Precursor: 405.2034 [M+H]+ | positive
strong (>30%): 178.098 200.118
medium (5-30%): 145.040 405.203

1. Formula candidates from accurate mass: C22H24N6O2 (+0.1 ppm), C11H29FN8O5S (-1.1 ppm), C16H29ClF4N4O (-1.2 ppm), C17H32F4N2S2 (+4.5 ppm); 57 CHNOPSFCl formulas within 5 ppm
2. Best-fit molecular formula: C22H24N6O2
3. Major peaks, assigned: 200.118 C12H14N3+; 178.098 C9H12N3O+; 145.040 C8H5N2O+
4. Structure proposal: Cn1nc2c(c1NC(=O)C(=O)N1CCc3c(cnn3-c3ccccc3)C1)CCCC2
5. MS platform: Orbitrap ID-X
6. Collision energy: 20% (normalized)
